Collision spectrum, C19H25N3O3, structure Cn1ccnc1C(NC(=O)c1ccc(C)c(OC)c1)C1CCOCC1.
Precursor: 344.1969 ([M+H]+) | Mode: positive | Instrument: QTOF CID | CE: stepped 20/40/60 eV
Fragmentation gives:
77.040 24
83.061 26
91.055 99
95.061 105
96.069 91
120.069 26
133.077 92
134.085 89
146.084 27
147.093 122
149.061 255
149.108 693
151.124 41
159.093 27
161.108 162
179.119 861
344.197 999
Ion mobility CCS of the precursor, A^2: 189.8
